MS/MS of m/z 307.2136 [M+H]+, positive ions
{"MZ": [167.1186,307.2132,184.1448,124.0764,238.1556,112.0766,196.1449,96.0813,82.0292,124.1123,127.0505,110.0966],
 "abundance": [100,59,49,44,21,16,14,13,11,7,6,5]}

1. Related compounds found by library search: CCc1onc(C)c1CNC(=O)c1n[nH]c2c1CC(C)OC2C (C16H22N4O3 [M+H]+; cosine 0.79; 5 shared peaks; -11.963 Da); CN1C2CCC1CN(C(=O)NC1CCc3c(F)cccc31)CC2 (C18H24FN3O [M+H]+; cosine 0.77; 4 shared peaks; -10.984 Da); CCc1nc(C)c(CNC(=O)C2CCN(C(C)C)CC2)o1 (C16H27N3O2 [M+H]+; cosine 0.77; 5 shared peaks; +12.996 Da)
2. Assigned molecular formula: C16H26N4O2
3. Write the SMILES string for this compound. CCCc1ncc(CNC(=O)N2CCC3(CCN(C)C3)C2)o1
4. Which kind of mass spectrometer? Bruker timsTOF Pro 2
5. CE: stepped 20/40/60 eV
6. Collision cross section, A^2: 171.2
